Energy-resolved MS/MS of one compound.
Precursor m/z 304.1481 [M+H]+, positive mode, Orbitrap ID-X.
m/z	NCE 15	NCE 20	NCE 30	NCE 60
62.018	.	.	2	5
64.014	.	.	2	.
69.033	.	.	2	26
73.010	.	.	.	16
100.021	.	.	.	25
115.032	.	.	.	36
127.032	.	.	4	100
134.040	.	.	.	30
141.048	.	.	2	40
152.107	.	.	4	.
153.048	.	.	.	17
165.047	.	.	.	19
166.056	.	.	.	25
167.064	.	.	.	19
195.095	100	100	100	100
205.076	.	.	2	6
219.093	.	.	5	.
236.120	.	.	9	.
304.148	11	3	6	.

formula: C16H21N3OS
smiles: Cc1cnc(N2CCC(COc3ncccc3C)CC2)s1
